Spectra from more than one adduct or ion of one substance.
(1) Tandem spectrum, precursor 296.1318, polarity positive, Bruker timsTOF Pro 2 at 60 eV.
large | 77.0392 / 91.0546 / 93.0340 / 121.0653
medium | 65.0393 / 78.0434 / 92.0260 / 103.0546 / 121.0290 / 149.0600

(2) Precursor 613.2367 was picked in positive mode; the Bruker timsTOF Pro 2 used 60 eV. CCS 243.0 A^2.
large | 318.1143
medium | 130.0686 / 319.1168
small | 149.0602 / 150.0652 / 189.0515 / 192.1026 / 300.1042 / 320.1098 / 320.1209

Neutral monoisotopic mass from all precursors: 295.1245 from 296.1318 as [M+H]+; 295.1237 from 613.2367 as [2M+Na]+.
Q: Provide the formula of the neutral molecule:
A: C15H21NO3S
Q: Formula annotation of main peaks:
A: from the [2M+Na]+ precursor, 318.1143 C15H21NNaO3S+, 149.0602 C9H9O2+, 130.0686 C6H12NS+
Q: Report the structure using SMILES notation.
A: CCOc1cccc(C(=O)N2CCC(C)S(=O)CC2)c1
